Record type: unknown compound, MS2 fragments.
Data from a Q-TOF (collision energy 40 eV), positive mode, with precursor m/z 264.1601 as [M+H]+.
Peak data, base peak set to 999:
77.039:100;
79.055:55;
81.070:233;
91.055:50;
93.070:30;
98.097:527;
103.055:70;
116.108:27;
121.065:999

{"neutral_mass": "263.1521", "precursor_ion": "C15H22NO3+", "fragments": "121.065 C8H9O+, 103.055 C8H7+, 98.097 C6H12N+, 93.070 C7H9+, 91.055 C7H7+, 81.070 C6H9+, 79.055 C6H7+, 77.039 C6H5+", "formula": "C15H21NO3", "smiles": "Cc1ccc(CC(=O)NC2CCCCC2O)cc1O"}
